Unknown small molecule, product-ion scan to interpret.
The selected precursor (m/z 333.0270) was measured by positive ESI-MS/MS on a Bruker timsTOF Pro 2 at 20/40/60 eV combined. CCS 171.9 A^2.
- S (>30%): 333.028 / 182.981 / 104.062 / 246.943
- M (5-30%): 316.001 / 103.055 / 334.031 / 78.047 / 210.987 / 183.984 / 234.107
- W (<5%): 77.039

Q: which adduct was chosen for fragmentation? [M+H]+. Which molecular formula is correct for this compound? C12H17BrN2O2S. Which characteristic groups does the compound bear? primary amine; sulfonamide; benzene ring; pyrrolidine; aryl bromide. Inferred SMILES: N1(S(=O)(=O)c2cc(C)c(Br)cc2C)CCC(N)C1.
